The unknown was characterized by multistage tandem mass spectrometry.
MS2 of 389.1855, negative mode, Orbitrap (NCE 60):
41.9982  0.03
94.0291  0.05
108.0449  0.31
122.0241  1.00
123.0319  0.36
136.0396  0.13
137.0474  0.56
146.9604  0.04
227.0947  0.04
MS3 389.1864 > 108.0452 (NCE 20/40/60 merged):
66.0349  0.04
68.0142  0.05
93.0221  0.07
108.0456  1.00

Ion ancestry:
C24H25N2O3- -(C18H19NO2)-> C6H6NO-
Q: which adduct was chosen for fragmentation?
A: [M-H]-
Q: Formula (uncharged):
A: C24H26N2O3
Q: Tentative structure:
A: N(CCc1ccccc1)C(=O)Cn1cc(OCc2ccc(C)cc2)c(=O)cc1C
